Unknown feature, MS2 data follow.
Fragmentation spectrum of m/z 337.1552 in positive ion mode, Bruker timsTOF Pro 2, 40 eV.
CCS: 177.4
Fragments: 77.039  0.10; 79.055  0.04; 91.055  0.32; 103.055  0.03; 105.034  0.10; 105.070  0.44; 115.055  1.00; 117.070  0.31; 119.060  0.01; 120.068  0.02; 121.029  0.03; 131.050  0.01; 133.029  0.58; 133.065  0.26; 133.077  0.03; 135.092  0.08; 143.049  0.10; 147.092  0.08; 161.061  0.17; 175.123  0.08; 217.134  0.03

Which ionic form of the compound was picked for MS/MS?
[M+H]+
Computed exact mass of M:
336.1474
Loss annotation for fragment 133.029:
C12H16N2O
What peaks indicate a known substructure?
105.034 = benzoyl; 77.039 = phenyl
What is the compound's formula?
C20H20N2O3
Equivalents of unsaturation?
12
Propose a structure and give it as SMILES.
CN1C(=O)CCN(C(=O)c2ccccc2OC2CC2)c2ccccc21
